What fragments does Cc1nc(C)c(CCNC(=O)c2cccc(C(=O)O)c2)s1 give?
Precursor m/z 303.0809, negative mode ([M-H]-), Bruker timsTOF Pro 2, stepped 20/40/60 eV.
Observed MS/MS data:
large (above 30% of base peak): 111.015 [C5H5NS-],120.046 [C7H6NO-],126.038 [C6H8NS-],259.091 [C14H15N2OS-],303.081 [C15H15N2O3S-] | medium (5-30%): 85.012,110.007 [C5H4NS-]
